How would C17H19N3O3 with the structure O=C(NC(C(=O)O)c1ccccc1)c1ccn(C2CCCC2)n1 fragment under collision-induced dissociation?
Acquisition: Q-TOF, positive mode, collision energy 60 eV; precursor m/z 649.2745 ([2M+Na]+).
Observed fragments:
Large: 202.0962 [C9H13N3NaO+]	203.0797	336.1329 [C17H19N3NaO3+]. Medium: 292.1429 [C16H19N3NaO+]. Small: 129.0328.
